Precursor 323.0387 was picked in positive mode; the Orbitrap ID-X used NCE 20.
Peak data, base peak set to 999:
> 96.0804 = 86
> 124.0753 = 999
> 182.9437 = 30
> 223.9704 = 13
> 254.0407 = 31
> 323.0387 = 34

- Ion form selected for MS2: [M+H]+
- Which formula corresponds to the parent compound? C14H15BrN2O2
- What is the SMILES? O=C(NC1CC(=O)N(C2CC2)C1)c1ccc(Br)cc1
